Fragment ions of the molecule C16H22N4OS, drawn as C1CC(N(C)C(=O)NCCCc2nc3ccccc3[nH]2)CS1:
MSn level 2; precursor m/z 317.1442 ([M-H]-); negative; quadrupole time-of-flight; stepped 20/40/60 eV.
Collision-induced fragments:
116.053 : 67 (C5H10NS-)
157.083 : 23 (C7H13N2S-)
174.102 : 94
174.106 : 33
200.083 : 1000
283.159 : 21 (C16H19N4O-)
317.145 : 481 (C16H21N4OS-)
